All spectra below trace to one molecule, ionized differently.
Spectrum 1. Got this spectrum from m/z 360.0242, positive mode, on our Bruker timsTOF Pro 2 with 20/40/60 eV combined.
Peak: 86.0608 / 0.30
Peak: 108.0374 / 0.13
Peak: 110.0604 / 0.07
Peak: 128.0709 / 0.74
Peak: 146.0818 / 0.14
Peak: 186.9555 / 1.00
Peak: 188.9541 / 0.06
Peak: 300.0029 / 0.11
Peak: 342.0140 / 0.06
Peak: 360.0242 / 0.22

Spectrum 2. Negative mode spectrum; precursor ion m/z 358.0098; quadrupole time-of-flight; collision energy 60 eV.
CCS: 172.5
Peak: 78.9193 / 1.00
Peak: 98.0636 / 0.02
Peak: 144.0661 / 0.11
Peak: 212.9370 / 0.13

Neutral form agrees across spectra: 359.0169 from 360.0242 as [M+H]+; 359.0171 from 358.0098 as [M-H]-.
FORMULA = C14H15BrFNO4
FRAGMENTS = from the [M-H]- precursor, 212.9370 C8H3BrFO-; 144.0661 C6H10NO3-; 78.9193 Br-
SMILES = O=C(O)CC1CN(C(=O)Cc2ccc(F)c(Br)c2)CCO1
